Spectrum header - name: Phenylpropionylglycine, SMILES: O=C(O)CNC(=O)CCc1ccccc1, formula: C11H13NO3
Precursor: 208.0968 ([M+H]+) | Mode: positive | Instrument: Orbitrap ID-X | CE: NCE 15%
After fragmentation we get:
strong (>30%): 76.0388 105.0694
medium (5-30%): 133.0643 208.0963
